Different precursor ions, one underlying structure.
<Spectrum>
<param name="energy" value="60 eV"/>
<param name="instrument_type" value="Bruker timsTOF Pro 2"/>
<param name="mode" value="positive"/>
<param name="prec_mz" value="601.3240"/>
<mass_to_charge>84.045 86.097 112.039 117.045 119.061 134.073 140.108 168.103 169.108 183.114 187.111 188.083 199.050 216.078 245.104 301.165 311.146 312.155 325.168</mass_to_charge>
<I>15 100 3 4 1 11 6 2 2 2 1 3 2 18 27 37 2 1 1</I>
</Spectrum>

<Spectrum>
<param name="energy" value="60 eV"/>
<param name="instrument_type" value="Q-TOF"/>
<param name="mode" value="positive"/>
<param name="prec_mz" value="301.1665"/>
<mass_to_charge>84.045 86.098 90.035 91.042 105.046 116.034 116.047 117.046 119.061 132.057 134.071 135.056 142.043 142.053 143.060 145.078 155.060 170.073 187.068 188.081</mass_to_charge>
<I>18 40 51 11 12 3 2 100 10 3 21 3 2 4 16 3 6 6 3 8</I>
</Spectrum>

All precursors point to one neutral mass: 300.1584 from 601.3240 as [2M+H]+; 300.1592 from 301.1665 as [M+H]+.
{"formula": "C16H20N4O2", "fragments": "from the [2M+H]+ precursor, 301.165 C16H21N4O2+; 245.104 C12H13N4O2+; 216.078 C11H10N3O2+; 86.097 C5H12N+; 84.045 C4H6NO+", "smiles": "CC(C)CN1CC(C(=O)NCc2cncc(C#N)c2)CC1=O"}
